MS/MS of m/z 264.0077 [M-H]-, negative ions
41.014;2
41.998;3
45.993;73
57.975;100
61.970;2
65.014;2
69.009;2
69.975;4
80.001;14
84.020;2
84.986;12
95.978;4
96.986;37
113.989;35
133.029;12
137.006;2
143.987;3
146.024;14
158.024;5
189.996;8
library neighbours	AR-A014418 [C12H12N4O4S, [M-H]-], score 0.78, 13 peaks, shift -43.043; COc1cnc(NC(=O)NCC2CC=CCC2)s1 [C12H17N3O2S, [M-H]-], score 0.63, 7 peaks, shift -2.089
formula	C10H7N3O4S
precursor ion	C10H6N3O4S-
fragments	113.989 C3H2N2OS-; 96.986 C3HN2S-; 95.978 C3N2S-; 84.986 C2HN2S-; 45.993 NO2-
class	Benzenoids > Benzene and substituted derivatives > Benzoic acids and derivatives
name	Tizoxanide
smiles	O=C(Nc1ncc([N+](=O)[O-])s1)c1ccccc1O
instrument	Orbitrap ID-X
collision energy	NCE 60%
